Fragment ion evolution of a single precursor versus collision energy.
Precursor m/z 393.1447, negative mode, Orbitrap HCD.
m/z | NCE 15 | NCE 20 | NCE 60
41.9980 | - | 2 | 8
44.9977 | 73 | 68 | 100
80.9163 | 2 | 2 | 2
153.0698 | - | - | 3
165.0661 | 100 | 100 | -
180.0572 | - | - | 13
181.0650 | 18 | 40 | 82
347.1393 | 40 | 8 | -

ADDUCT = [M+HCOO]-
FRAGMENTS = 347.1393 C21H19N2O3-, 181.0650 C13H9O-, 180.0572 C13H8O-, 165.0661 C8H9N2O2-
FORMULA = C21H20N2O3
SMILES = c1cccc2c1C(C(=O)NCC(O)c1cccn1C)c1ccccc1O2
